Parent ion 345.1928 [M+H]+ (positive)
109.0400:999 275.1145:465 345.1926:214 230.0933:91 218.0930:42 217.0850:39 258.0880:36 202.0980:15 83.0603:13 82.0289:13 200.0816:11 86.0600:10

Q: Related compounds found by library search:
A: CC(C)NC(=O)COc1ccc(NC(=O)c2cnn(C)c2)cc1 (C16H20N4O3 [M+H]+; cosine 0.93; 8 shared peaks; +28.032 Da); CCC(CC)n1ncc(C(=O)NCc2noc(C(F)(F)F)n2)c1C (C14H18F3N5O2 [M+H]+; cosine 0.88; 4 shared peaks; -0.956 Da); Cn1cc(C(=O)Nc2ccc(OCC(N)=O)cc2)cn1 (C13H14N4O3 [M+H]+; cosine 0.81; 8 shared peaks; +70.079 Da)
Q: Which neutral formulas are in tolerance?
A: C18H24N4O3 (+2.0 ppm), C13H24F4N4O2 (+5.8 ppm), C18H24F4N2 (-5.9 ppm), C11H21FN10O2 (+6.5 ppm), C14H20N10O (+9.8 ppm); 43 CHNOPSFCl formulas within 10 ppm
Q: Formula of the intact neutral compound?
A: C18H24N4O3
Q: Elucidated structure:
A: CC(C)C(C)NC(=O)COc1ccc(NC(=O)c2cnn(C)c2)cc1
Q: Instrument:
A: Bruker timsTOF Pro 2
Q: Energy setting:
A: stepped 20/40/60 eV
Q: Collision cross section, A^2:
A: 185.8
